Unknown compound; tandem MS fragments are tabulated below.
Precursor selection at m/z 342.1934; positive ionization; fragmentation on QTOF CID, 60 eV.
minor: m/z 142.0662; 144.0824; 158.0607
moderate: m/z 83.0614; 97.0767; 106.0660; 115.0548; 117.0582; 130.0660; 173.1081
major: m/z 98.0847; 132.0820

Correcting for [M+H]+, the parent compound comes out at 342.1934 - 1.0073 = 341.1861 Da.
Elemental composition C18H23N5O2 (+2.8 ppm, RDBE 10), picked from 32 formulas within 10 ppm.
MS2 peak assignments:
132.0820 C9H10N+, loss of C9H14N4O2
130.0660 C9H8N+, loss of C9H16N4O2
117.0582 C8H7N+, loss of C10H17N4O2
106.0660 C7H8N+, loss of C11H16N4O2
98.0847 C5H10N2+, loss of C13H14N3O2
97.0767 C5H9N2+, loss of C13H15N3O2
83.0614 C4H7N2+, loss of C14H17N3O2
Product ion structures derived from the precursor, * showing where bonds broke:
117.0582 *CCc1ccccc1N*
106.0660 *Cc1ccccc1N*
98.0847 *CN1CCN(*)CC1
97.0767 *CN1CCN(*)CC1
Conclusion: 3-{4-[(5-methyl-1,2,4-oxadiazol-3-yl)methyl]piperazin-1-yl}-2,3,4,5-tetrahydro-1H-1-benzazepin-2-one, C18H23N5O2, Cc1nc(CN2CCN(C3CCc4ccccc4NC3=O)CC2)no1.
